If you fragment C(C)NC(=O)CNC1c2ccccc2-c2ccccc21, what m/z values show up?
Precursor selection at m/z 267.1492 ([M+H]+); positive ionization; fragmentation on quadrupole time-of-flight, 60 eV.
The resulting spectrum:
Mass          Rel. Int. (%) annotation
-----------------------------------------
165.069       100           C13H9+
164.062       26            C13H8+
139.054       9
138.047       4
CCS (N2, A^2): 161.4
